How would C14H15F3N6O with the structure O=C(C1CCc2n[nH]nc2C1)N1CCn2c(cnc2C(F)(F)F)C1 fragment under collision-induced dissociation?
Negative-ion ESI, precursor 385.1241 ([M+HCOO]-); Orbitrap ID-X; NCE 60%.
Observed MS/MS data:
large, over 30%: 94.041 [C4H4N3-] / 120.056 [C6H6N3-]. medium, 5 to 30%: 44.998 / 135.017 [C4H2F3N2-] / 148.051 [C7H6N3O-] / 150.047 [C7H5FN3-] / 150.067 [C7H8N3O-] / 191.093 [C9H11N4O-].
